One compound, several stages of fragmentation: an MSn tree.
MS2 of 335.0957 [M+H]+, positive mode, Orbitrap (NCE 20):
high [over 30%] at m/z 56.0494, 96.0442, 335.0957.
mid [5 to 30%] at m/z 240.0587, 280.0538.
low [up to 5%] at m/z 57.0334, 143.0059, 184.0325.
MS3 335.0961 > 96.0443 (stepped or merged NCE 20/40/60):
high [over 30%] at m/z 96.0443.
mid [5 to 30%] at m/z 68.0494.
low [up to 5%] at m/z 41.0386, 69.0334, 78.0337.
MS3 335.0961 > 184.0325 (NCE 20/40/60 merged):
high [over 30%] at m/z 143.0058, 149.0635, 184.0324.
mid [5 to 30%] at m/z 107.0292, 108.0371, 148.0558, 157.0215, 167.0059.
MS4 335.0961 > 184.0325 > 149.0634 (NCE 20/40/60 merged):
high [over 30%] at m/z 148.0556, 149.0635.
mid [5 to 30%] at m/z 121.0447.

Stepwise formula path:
C17H17ClFN2O2+ -(C12H11ClFNO)-> C5H6NO+
C17H17ClFN2O2+ -(C8H9NO2)-> C9H8ClFN+ -(Cl)-> C9H8FN+
Q: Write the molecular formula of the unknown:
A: C17H16ClFN2O2
Q: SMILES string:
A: O=C(CCc1ccc(F)c(Cl)c1)N1CC(Oc2ccncc2)C1
